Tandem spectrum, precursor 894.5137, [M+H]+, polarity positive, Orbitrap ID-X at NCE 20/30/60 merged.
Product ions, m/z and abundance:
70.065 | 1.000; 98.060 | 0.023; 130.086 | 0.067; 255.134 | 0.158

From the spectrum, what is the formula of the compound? C50H67N7O8
Fragment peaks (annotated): 255.134 C12H19N2O4+; 130.086 C6H12NO2+; 70.065 C4H8N+
Identify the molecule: Ombitasvir
Compound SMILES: c1cc(C2CCC(c3ccc(NC(=O)C4CCCN4C(=O)C(NC(=O)OC)C(C)C)cc3)N2c2ccc(C(C)(C)C)cc2)ccc1NC(=O)C1CCCN1C(=O)C(NC(=O)OC)C(C)C
